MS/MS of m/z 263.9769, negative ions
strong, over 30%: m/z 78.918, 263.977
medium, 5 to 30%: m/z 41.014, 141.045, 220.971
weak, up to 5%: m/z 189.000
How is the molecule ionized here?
[M-H]-
What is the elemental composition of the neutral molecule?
C10H8BrN3O
Peak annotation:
220.971 C9H6BrN2-; 141.045 C9H5N2-; 78.918 Br-
Informative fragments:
78.918 = bromide
Tentative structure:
Nc1nc(=O)c(Br)c(-c2ccccc2)[nH]1
Proper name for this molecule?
2-amino-5-bromo-6-phenylpyrimidin-4-ol
MS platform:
Orbitrap ID-X
Energy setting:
stepped or merged NCE 20/45/60
